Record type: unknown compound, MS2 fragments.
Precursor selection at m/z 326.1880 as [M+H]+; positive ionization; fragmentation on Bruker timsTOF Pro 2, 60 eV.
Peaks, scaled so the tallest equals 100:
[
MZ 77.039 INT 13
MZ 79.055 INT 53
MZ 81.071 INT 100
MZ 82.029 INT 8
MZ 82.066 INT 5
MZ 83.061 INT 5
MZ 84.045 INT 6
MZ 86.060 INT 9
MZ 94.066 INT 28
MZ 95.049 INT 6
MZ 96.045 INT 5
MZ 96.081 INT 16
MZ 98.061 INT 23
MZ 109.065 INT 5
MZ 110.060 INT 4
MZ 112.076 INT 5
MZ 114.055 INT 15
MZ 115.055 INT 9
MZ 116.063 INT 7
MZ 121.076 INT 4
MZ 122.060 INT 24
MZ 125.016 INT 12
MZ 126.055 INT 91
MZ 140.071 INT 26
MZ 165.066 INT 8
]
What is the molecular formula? C16H24FN3O3. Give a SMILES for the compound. O=C(N1CC(N2CC(C(=O)NC)CC2=O)C1)C1(F)CCCCC1. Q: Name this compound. 1-[1-(1-fluorocyclohexanecarbonyl)azetidin-3-yl]-N-methyl-5-oxopyrrolidine-3-carboxamide.
